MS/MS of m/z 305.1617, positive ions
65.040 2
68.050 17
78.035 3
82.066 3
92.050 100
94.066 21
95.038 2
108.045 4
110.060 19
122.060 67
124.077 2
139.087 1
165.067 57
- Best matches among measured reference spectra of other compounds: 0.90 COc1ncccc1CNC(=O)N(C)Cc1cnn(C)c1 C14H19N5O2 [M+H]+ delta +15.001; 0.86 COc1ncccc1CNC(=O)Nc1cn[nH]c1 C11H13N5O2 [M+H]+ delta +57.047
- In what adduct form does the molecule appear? [M+H]+
- Which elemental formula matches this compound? C15H20N4O3
- Precursor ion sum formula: C15H21N4O3+
- Fragmentation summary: 165.067 C8H9N2O2+, 122.060 C7H8NO+, 92.050 C6H6N+
- Double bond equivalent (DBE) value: 8
- Name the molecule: 3-[(3,5-dimethyl-1,2-oxazol-4-yl)methyl]-1-[(2-methoxypyridin-3-yl)methyl]-3-methylurea
- Molecular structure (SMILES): COc1ncccc1CNC(=O)N(C)Cc1c(C)noc1C
- Instrument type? Bruker timsTOF Pro 2
- Energy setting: 40 eV
- Collision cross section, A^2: 162.2
